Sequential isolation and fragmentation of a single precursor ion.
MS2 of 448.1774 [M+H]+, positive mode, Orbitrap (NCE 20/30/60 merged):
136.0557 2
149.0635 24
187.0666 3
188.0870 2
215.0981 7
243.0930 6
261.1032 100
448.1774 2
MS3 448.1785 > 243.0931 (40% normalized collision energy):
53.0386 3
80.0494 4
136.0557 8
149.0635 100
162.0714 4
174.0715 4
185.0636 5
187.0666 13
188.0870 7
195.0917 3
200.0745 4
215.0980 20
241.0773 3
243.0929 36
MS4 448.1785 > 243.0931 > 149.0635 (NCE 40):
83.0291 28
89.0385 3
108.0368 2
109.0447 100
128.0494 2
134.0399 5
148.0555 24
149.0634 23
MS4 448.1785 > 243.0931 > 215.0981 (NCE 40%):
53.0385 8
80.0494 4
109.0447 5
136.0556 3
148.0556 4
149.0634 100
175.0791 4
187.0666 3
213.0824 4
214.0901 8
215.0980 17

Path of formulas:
C24H23FN5O3+ -(C10H11N3O2)-> C14H12FN2O+ -(CO)-> C13H12FN2+
formula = C24H22FN5O3
smiles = Cc1ccc(-n2nc(C(=O)Nc3cccc(C4(C)NC(=O)NC4=O)c3)c3c2CCC3)c(F)c1
